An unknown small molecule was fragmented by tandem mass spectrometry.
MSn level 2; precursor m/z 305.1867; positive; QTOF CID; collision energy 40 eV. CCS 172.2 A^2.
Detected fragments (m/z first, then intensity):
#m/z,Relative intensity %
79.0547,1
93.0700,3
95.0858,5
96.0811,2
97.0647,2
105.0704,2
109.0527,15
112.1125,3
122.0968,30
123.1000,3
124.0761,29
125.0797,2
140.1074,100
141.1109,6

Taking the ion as [M+H]+, the neutral mass is 305.1867 - 1.0073 = 304.1794 Da.
10 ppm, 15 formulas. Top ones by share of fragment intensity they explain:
C10H24N8OS +0.1 ppm, 94%
C17H24N2O3 +2.4 ppm, 94%
C11H25N6O2P +5.8 ppm, 94%
Tie-break: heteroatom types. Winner C17H24N2O3 (+2.4 ppm, RDBE 7); runner-up C10H24N8OS needs more element kinds.
Sub-formulas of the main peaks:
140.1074 C8H14NO+, loss of C9H11NO2
124.0761 C7H10NO+, loss of C10H15NO2
122.0968 C8H12N+, loss of C9H13NO3
109.0527 C6H7NO+, loss of C11H18NO2
95.0858 C7H11+, loss of C10H14N2O3
Substructure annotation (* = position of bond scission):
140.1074 *CC1CCN(C(C)=O)CC1
Result: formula C17H24N2O3, SMILES COc1ccccc1NC(=O)CCC1CCN(C(C)=O)CC1
